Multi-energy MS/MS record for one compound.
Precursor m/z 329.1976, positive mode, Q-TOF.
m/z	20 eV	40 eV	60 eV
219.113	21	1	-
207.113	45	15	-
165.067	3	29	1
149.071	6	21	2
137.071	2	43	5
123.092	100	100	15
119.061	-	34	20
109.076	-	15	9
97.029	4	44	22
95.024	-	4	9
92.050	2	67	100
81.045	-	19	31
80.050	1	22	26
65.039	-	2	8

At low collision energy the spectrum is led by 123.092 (C7H11N2+); at high energy, 92.050 (C6H6N+) takes over.
Precursor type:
[M+H]+
Suggest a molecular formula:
C18H24N4O2
Which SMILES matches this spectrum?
C1(C(=O)N(C)Cc2ccccn2)CCOC1c1cnn(C(C)C)c1
